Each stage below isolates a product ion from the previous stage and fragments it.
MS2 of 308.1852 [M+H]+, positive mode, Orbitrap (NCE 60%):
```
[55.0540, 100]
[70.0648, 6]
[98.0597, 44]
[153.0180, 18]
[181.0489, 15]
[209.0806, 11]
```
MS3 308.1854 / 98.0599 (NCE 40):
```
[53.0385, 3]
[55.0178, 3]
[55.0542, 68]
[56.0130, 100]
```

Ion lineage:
C17H26NO4+, minus C12H18O3 gives C5H8NO+
Question: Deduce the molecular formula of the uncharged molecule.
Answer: C17H25NO4
Question: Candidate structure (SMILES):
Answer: c1(C(=O)N2CCCC2)cc(OCC)c(OCC)c(OCC)c1
Question: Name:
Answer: 1-(3,4,5-triethoxybenzoyl)pyrrolidine
